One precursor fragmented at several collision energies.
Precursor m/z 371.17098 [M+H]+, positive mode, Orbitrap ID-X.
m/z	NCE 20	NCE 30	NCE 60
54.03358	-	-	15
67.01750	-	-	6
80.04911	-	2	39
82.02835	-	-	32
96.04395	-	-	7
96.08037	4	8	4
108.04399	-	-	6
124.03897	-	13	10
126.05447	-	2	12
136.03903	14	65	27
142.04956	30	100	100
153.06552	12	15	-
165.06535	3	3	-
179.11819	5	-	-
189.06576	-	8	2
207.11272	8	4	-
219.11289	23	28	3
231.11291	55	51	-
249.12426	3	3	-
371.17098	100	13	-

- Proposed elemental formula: C19H22N4O4
- Resolved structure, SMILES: Cc1nc(C(=O)N2CC3(CCN(C(=O)c4ccn(C)c(=O)c4)C3)C2)c(C)o1
